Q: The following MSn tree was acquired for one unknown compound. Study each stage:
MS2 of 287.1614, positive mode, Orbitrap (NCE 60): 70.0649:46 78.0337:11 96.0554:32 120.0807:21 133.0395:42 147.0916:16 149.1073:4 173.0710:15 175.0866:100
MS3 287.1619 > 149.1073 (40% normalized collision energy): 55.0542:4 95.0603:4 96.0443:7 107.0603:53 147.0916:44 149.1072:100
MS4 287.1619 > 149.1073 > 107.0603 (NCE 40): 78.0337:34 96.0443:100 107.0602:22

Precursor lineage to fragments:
C14H19N6O+ -(C5H6N4O)-> C9H13N2+ -(C3H6)-> C6H7N2+
{"adduct": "[M+H]+", "formula": "C14H18N6O", "smiles": "Cn1ncc(CNC(=O)c2ccc(N3CCCC3)nc2)n1"}
